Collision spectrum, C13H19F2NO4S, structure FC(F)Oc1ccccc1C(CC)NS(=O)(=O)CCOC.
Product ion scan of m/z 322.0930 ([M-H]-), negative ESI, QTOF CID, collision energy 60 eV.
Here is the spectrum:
61.9708:2[NOS-] 63.9626:7[O2S-] 78.9737:54[HNO2S-] 79.9819:40[H2NO2S-] 90.9875:2[C2H3O2S-] 93.0351:100[C6H5O-] 105.9975:17[C2H4NO2S-] 138.0235:20[C3H8NO3S-]
